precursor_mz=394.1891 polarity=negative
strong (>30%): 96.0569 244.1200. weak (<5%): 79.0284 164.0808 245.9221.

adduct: [M+HCOO]-
formula: C20H23N5O
precursor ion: C21H24N5O3-
fragments: 244.1200 C12H14N5O-, 96.0569 C4H6N3-, 79.0284 C4H3N2-
rdbe: 12
smiles: CC(NC(=O)NCc1nccn1CCc1ccccc1)c1ccncc1
instrument: Bruker timsTOF Pro 2
collision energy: stepped 20/40/60 eV
ccs: 193.7
